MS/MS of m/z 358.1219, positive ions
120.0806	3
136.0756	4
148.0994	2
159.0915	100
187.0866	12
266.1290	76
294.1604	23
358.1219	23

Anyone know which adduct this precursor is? [M+H]+. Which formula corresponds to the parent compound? C18H19N3O3S. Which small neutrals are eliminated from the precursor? O2S (sulfur dioxide) to 294.1604. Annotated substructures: amide, aniline nitrogen, sulfonamide, benzene ring. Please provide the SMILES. CN(C(=O)CN1c2ccccc2N(C2CC2)S1(=O)=O)c1ccccc1. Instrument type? Orbitrap ID-X. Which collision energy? NCE 15.
